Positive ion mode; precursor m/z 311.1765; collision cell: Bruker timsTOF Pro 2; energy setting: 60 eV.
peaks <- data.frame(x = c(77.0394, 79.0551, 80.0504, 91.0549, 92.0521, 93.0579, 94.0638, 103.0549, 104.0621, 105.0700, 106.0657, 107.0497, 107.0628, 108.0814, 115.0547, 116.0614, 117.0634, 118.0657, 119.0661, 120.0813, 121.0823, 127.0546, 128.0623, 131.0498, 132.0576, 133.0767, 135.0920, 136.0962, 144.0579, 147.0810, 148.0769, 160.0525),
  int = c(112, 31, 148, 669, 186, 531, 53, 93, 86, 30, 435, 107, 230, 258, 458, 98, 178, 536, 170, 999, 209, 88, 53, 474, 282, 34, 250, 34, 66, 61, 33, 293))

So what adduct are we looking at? [M+H]+. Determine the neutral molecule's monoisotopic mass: 310.1681. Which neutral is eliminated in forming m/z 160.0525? C9H15N2. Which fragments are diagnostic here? 91.0549 = benzyl/tropylium. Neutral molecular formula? C19H22N2O2. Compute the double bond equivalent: 10. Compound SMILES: c1cc(CNC(=O)C2CC2c2ccccc2OC)c(CC)cn1.
